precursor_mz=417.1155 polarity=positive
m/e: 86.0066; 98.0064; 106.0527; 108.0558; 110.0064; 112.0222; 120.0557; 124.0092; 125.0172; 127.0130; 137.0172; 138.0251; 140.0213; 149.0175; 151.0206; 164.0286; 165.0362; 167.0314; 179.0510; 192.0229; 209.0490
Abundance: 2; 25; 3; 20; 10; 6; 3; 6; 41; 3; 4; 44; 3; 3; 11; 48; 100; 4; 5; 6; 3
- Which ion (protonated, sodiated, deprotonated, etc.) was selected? [M+H]+
- Elemental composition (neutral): C20H21ClN4O2S
- what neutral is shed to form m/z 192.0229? C12H16ClNO
- Give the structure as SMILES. Cn1cc(-c2ncc(C(=O)NCC3(c4cccc(Cl)c4)CCOCC3)s2)cn1
- Instrument: Bruker timsTOF Pro 2
- Which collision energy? 60 eV
- Collision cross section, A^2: 203.2
